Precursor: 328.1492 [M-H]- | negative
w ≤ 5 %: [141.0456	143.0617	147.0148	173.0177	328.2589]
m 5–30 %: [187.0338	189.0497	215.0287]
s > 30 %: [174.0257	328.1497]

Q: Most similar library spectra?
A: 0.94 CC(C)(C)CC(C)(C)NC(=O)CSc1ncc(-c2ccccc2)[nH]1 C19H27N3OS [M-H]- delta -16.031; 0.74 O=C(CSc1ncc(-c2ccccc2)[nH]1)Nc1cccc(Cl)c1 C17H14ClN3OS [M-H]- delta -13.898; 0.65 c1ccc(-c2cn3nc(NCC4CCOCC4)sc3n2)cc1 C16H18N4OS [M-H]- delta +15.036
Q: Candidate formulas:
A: C18H23N3OS (+0.9 ppm), C17H25ClFNO2 (+2.1 ppm), C8H24FN9S2 (-4.7 ppm), C11H28N3O4PS (+8.1 ppm); 40 CHNOPSFCl formulas within 10 ppm
Q: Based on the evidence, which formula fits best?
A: C18H23N3OS
Q: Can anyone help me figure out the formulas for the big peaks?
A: 215.0287 C11H7N2OS-, 187.0338 C10H7N2S-, 174.0257 C9H6N2S-
Q: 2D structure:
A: CC1CCCCC1NC(=O)CSc1nc(-c2ccccc2)c[nH]1
Q: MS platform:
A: Bruker timsTOF Pro 2
Q: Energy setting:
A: 20/40/60 eV combined
Q: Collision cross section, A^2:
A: 180.2
